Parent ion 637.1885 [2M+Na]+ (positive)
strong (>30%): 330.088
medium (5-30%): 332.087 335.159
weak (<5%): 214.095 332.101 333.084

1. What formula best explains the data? C14H17N3O3S
2. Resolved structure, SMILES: Cc1nc(C(C)NC(=O)c2ccn(C)c2C)sc1C(=O)O
3. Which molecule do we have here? 2-{1-[(1,2-dimethyl-1H-pyrrol-3-yl)formamido]ethyl}-4-methyl-1,3-thiazole-5-carboxylic acid
4. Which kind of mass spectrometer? Bruker timsTOF Pro 2
5. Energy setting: 40 eV
6. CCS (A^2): 247.6
